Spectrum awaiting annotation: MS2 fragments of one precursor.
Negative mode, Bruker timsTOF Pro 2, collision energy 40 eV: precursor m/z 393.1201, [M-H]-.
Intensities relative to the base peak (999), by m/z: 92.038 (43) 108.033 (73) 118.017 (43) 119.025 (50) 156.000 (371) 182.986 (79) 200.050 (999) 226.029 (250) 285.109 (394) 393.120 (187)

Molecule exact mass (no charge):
394.1286
Which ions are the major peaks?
226.029 C8H8N3O3S-; 200.050 C7H10N3O2S-; 182.986 C6H3N2O3S-; 119.025 C6H3N2O-; 118.017 C6H2N2O-; 92.038 C5H4N2-
Formula:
C15H21F3N4O3S
SMILES:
CN(C)S(=O)(=O)c1ccc(NC(=O)N2CCC(C(F)(F)F)C2(C)C)nc1
